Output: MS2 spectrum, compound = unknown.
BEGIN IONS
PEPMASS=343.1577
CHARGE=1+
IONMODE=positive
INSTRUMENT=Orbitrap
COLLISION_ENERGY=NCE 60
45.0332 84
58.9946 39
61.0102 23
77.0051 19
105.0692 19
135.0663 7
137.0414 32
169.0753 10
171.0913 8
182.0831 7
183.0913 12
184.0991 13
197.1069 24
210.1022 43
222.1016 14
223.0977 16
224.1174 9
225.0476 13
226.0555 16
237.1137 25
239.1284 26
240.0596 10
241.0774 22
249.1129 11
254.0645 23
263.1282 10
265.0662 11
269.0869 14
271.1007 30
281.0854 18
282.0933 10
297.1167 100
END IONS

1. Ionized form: [M+H]+
2. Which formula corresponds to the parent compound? C18H22N4OS
3. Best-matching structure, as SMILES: CCOCCSc1nnc(C)c2cnn(-c3ccc(C)c(C)c3)c12
4. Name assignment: 1-(3,4-dimethylphenyl)-7-((2-ethoxyethyl)thio)-4-methyl-1H-pyrazolo[3,4-d]pyridazine
